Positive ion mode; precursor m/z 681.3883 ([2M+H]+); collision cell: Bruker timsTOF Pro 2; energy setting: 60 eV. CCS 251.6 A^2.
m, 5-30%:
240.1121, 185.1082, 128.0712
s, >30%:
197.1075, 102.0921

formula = C19H24N4O2
fragments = 240.1121 C14H14N3O+, 197.1075 C13H13N2+, 185.1082 C12H13N2+, 128.0712 C6H10NO2+, 102.0921 C5H12NO+
groups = alcohol, urea, benzene ring, pyrrolidine, pyrazole
smiles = O=C(NCc1ccc(-n2ccc(C3CC3)n2)cc1)N1CCCC1CO
